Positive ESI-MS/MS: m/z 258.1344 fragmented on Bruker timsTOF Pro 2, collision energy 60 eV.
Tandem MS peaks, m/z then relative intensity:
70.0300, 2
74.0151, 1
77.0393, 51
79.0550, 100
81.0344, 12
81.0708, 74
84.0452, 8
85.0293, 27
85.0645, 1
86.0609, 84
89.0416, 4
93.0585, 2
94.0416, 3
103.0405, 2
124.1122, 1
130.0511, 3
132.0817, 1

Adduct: [M+H]+
Exact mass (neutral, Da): 257.1263
Any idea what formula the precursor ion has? C12H20NO5+
What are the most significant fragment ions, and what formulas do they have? 86.0609 C4H8NO+, 85.0293 C4H5O2+, 81.0708 C6H9+, 79.0550 C6H7+, 77.0393 C6H5+
Determine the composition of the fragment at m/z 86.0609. C4H8NO+
Loss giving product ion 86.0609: C8H12O4
What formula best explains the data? C12H19NO5
Rings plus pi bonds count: 4
Predicted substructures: carboxylic acid; amide; morpholine
Assigned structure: N1(C(=O)CCC2CCCO2)CCOC(C(=O)O)C1
